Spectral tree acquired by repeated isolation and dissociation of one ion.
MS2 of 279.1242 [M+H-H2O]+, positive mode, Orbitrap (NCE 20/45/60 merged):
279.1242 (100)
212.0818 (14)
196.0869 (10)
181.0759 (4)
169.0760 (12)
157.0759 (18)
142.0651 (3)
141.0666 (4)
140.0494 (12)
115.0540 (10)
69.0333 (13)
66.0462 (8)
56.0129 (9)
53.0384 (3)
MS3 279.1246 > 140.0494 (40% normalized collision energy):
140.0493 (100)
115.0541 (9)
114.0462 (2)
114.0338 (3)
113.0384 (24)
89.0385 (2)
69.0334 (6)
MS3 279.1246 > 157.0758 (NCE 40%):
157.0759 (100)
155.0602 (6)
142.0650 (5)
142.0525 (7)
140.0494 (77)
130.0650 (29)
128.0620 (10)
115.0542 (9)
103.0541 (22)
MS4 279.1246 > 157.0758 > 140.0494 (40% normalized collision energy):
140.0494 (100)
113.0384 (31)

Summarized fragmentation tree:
C16H15N4O+ -(C6H9N3O)-> C10H6N+
C16H15N4O+ -(C6H6N2O)-> C10H9N2+ -(H3N)-> C10H6N+
formula: C16H16N4O2
smiles: OC(c1ccccc1)c1cnn(Cc2noc(C3CC3)n2)c1
